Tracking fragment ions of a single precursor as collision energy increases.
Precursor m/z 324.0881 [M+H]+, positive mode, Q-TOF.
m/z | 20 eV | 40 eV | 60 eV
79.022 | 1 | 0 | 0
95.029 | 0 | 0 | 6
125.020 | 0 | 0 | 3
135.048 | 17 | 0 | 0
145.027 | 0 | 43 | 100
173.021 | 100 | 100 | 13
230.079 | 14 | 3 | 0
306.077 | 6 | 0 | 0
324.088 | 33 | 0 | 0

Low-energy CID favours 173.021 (C8H4F3O+), whereas high-energy CID favours 145.027 (C7H4F3+).
1. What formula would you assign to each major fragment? 230.079 C11H11F3NO+; 173.021 C8H4F3O+; 145.027 C7H4F3+; 135.048 C5H11O2S+
2. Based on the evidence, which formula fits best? C13H16F3NO3S
3. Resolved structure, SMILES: CCS(=O)(=O)CC(C)NC(=O)c1ccc(C(F)(F)F)cc1
